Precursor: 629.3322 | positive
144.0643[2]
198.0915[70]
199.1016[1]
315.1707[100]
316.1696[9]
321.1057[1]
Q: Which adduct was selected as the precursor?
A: [2M+H]+
Q: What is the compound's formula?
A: C18H22N2O3
Q: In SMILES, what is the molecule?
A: CCN(CC(=O)OC)C(=O)c1ccc(-c2cccc(C)c2)n1C
Q: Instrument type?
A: Bruker timsTOF Pro 2
Q: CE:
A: 20 eV
Q: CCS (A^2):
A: 253.9
